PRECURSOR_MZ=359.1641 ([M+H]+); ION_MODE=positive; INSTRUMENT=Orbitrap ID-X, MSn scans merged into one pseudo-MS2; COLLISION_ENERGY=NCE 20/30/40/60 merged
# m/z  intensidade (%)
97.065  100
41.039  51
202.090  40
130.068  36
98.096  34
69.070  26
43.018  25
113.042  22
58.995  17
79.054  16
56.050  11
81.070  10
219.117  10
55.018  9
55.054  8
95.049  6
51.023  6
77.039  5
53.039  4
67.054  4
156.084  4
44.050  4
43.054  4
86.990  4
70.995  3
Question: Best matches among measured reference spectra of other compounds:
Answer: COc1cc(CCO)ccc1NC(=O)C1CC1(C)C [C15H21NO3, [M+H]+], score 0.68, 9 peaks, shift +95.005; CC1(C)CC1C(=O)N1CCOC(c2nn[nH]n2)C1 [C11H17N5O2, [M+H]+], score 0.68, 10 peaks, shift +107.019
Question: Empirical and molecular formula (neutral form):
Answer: C16H26N2O5S
Question: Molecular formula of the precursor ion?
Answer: C16H27N2O5S+
Question: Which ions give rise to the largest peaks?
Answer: 202.090 C9H16NO2S+, 130.068 C6H12NS+, 98.096 C6H12N+, 97.065 C6H9O+, 41.039 C3H5+
